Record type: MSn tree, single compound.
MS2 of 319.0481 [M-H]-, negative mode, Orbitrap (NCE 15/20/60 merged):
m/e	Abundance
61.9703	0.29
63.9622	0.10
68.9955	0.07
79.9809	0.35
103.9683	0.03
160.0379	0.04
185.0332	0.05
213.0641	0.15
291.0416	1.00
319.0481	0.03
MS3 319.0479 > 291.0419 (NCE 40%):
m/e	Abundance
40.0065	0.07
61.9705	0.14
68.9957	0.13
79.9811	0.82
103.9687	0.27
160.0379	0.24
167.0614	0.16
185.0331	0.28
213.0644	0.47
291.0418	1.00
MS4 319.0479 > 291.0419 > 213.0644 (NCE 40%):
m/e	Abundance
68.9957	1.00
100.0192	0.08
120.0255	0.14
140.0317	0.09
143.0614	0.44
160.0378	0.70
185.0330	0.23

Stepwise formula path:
C11H10F3N4O2S- -(N2)-> C11H10F3N2O2S-
{"formula": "C11H11F3N4O2S", "smiles": "NS(=O)(=O)CCc1cn(-c2ccccc2C(F)(F)F)nn1"}
